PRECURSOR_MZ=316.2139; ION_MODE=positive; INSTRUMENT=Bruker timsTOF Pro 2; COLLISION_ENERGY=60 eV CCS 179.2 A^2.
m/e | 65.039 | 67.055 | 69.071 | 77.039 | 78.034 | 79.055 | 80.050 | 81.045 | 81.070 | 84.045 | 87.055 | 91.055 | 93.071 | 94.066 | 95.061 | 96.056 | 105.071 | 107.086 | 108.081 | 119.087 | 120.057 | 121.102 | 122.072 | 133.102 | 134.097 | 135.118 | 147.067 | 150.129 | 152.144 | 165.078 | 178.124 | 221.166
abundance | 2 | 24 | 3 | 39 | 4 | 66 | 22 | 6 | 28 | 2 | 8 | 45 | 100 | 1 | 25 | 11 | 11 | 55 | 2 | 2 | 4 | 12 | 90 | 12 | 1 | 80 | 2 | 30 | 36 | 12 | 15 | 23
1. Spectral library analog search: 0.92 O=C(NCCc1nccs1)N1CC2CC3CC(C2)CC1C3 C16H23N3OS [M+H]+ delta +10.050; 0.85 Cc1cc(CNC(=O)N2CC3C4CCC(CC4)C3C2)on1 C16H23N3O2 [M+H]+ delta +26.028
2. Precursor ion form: [M+H]+
3. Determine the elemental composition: C17H25N5O
4. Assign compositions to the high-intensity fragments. 135.118 C10H15+; 122.072 C6H8N3+; 107.086 C8H11+; 93.071 C7H9+; 79.055 C6H7+
5. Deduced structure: O=C(NCCNc1ncccn1)N1CC2CC3CC(C2)CC1C3
